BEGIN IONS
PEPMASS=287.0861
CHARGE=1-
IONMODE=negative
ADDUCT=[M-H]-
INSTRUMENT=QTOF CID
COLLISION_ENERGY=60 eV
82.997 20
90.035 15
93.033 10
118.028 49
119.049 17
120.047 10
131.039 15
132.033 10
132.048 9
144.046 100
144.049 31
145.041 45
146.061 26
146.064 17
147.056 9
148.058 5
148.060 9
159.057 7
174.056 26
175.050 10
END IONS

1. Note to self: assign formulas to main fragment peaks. 145.041 C8H5N2O-; 144.046 C9H6NO-; 118.028 C7H4NO-
2. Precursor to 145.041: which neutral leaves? C7H10OS
3. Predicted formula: C15H16N2O2S
4. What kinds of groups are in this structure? lactam; secondary amine; benzene ring; thiophene
5. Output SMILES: CC(NCc1ccsc1)c1ccc2c(c1)NC(=O)CO2
